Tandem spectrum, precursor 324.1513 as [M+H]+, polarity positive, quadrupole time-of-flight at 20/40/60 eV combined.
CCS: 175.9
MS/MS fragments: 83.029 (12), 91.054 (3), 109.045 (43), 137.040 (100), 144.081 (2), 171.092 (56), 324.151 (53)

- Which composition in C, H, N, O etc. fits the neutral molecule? C19H18FN3O
- Proposed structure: Cc1cccc(C(=O)NCCc2ccn(-c3ccccc3)n2)c1F
